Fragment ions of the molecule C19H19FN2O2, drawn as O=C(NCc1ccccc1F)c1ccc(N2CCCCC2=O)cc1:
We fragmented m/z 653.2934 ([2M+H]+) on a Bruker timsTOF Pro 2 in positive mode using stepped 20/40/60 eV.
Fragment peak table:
>30% | 327.1507
5-30% | 109.0452, 202.0866
<5% | 176.1069
